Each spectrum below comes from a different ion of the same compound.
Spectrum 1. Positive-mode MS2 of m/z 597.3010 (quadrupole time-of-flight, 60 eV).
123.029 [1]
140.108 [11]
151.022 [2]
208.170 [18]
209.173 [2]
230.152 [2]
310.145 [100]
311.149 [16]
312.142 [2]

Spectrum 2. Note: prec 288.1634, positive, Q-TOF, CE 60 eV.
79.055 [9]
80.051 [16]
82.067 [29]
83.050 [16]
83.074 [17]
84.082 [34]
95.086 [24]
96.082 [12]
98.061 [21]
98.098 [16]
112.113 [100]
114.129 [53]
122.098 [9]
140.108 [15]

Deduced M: 287.1559 from 597.3010 as [2M+Na]+; 287.1561 from 288.1634 as [M+H]+.
1. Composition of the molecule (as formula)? C14H25NO3S
2. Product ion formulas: from the [M+H]+ precursor, 114.129 C7H16N+, 112.113 C7H14N+, 95.086 C7H11+, 84.082 C5H10N+, 82.067 C5H8N+
3. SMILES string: CS(=O)(=O)CC1(CC(=O)N2CCCCCCC2)CC1
